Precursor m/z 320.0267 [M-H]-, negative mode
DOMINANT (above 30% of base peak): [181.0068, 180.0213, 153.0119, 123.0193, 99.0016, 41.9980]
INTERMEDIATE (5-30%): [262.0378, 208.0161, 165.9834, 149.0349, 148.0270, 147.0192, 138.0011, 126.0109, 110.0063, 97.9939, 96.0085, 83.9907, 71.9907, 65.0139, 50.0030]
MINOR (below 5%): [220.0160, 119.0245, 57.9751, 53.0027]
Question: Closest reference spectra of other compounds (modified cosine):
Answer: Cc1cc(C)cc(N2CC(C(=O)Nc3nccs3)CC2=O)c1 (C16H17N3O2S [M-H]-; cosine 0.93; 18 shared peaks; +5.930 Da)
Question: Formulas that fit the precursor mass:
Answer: C14H12ClN3O2S (+0.3 ppm), C9H15ClF2NO5P (-1.5 ppm), C8H16FNO7S2 (-3.9 ppm); 42 CHNOPSFCl formulas within 5 ppm
Question: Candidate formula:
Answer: C14H12ClN3O2S
Question: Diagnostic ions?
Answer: 41.9980 = cyanate
Question: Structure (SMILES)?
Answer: O=C(Nc1nccs1)C1CC(=O)N(c2cccc(Cl)c2)C1
Question: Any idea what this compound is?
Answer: 1-(3-chlorophenyl)-5-oxo-N-(1,3-thiazol-2-yl)-3-pyrrolidinecarboxamide
Question: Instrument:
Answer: Orbitrap ID-X
Question: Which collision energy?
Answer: NCE 60%
